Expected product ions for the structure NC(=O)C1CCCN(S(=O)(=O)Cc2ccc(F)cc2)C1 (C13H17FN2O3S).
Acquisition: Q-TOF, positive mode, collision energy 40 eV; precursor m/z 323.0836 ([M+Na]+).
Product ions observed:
84.0788 6 C5H10N+
94.0273 27 C3H5NNaO+
95.0345 28
106.0633 10 C5H9NNa+
109.0461 100 C7H6F+
150.0754 16
150.0821 10 C5H14N2OS+
189.0506 11
CCS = 170.1
